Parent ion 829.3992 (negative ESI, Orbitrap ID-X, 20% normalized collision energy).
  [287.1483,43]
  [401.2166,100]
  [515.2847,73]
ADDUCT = [M+Cl]-
NEUTRAL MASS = 794.4300
FORMULA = C38H66O17
FRAGMENTS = 515.2847 C26H43O10-; 401.2166 C20H33O8-
CLASS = Hexacarboxylic acids and derivatives
SMILES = CCC(C)C(OC(C)=O)C(=O)OC(C(=O)OC(C(=O)OC(C(=O)OC(C(=O)OCC(O)C(O)C(O)C(O)CO)C(C)CC)C(C)CC)C(C)CC)C(C)CC
